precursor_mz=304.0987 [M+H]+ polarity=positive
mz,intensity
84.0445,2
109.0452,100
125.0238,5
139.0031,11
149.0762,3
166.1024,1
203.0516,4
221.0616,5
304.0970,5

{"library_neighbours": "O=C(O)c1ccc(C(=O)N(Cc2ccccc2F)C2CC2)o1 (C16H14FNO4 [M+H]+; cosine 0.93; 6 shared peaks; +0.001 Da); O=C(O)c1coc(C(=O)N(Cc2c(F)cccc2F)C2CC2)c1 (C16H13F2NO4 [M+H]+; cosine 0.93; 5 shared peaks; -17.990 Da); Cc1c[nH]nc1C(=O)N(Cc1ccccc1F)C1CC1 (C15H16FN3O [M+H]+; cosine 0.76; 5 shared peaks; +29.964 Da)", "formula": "C16H14FNO4", "smiles": "O=C(O)c1ccc(C(=O)N(Cc2cccc(F)c2)C2CC2)o1", "name": "5-{cyclopropyl[(3-fluorophenyl)methyl]carbamoyl}furan-2-carboxylic acid", "instrument": "Bruker timsTOF Pro 2", "collision_energy": "20 eV", "ccs": "167.2"}
